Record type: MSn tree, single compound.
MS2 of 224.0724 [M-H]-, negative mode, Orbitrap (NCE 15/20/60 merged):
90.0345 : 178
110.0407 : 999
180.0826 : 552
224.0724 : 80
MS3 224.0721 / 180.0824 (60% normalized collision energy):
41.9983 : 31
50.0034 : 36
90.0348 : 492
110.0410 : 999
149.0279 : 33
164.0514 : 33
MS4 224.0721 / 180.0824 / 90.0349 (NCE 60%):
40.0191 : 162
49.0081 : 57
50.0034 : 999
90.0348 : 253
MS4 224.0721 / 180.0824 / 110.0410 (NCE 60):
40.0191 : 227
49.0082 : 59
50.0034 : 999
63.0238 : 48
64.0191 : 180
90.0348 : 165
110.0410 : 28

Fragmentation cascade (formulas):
C11H11FNO3-, minus CO2 gives C10H11FNO-, minus C4H7FO gives C6H4N-
C11H11FNO3-, minus CO2 gives C10H11FNO-, minus C4H6O gives C6H5FN-
Formula: C11H12FNO3
Name: 2-fluoro-6-(2-methylpropanamido)benzoic acid
Smiles: CC(C)C(=O)Nc1cccc(F)c1C(=O)O
